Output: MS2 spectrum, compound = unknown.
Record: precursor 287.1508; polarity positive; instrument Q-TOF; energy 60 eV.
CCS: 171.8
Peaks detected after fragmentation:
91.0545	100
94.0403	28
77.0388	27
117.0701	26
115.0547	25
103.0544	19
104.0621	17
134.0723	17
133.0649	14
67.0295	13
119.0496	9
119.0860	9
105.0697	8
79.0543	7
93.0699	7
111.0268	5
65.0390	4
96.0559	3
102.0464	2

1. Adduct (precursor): [M+H]+
2. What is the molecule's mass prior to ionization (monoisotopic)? 286.1430
3. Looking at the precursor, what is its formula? C15H19N4O2+
4. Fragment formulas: 134.0723 C7H8N3+; 117.0701 C9H9+; 115.0547 C9H7+; 104.0621 C8H8+; 103.0544 C8H7+; 94.0403 C4H4N3+; 91.0545 C7H7+; 77.0388 C6H5+
5. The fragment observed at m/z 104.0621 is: C8H8+
6. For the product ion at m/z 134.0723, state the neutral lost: C8H11NO2
7. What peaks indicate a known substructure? 91.0545 = benzyl/tropylium; 77.0388 = phenyl
8. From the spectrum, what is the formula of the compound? C15H18N4O2
9. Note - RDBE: 9
10. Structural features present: amide, methoxy, aniline nitrogen, benzene ring
11. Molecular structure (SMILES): COc1ccc(C)cc1CCNC(=O)c1nccnc1N
12. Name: 3-amino-N-[2-(2-methoxy-5-methylphenyl)ethyl]pyrazine-2-carboxamide
